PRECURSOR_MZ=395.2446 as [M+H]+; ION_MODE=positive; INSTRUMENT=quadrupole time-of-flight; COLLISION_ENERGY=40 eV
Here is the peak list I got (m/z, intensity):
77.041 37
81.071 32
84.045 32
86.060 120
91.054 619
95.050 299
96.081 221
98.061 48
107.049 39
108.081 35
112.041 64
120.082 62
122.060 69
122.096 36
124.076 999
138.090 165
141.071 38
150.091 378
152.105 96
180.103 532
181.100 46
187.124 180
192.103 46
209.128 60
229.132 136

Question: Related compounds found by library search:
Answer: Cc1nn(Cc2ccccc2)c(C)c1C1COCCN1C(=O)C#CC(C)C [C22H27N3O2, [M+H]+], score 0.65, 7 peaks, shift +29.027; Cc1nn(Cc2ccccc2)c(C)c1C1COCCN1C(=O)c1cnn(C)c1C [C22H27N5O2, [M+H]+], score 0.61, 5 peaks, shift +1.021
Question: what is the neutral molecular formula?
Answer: C23H30N4O2
Question: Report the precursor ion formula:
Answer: C23H31N4O2+
Question: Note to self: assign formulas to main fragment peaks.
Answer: 180.103 C10H14NO2+, 124.076 C7H10NO+, 91.054 C7H7+
Question: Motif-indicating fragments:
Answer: 91.054 = benzyl/tropylium
Question: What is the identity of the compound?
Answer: 1-[3-(1-benzyl-3,5-dimethyl-1H-pyrazol-4-yl)morpholin-4-yl]-2-(piperidin-4-ylidene)ethan-1-one
Question: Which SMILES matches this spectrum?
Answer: Cc1nn(Cc2ccccc2)c(C)c1C1COCCN1C(=O)C=C1CCNCC1
